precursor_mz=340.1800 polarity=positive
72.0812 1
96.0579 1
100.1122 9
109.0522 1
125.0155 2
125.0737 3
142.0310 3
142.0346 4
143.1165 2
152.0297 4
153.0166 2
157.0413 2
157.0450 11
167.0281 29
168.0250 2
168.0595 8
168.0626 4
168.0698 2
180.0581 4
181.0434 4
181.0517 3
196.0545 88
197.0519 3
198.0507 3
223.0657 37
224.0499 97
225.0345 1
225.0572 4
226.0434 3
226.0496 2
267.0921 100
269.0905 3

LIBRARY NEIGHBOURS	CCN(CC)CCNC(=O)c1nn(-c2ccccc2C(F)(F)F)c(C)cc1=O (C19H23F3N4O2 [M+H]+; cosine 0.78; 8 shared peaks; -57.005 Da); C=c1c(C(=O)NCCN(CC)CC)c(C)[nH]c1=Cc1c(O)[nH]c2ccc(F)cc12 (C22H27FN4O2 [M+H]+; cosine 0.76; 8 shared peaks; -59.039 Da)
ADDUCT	[M+H]+
NEUTRAL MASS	339.1729
CANDIDATE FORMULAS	C15H25N5O2S (-0.5 ppm), C17H26ClN3O2 (+4.0 ppm), C9H23FN9O2P (+9.1 ppm); 31 CHNOPSFCl formulas within 10 ppm
FORMULA	C15H25N5O2S
FRAGMENTS	267.0921 C11H15N4O2S+, 224.0499 C9H10N3O2S+, 223.0657 C9H11N4OS+, 196.0545 C8H10N3OS+, 168.0595 C7H10N3S+, 167.0281 C7H7N2OS+, 157.0450 C6H9N2OS+, 100.1122 C6H14N+
SMILES	CCN(CC)CCNC(=O)Cc1csc(N2CCCNC2=O)n1
NAME	N-[2-(diethylamino)ethyl]-2-[2-(2-oxo-1,3-diazinan-1-yl)-1,3-thiazol-4-yl]acetamide
INSTRUMENT	Bruker timsTOF Pro 2
COLLISION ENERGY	40 eV
CCS	178.6
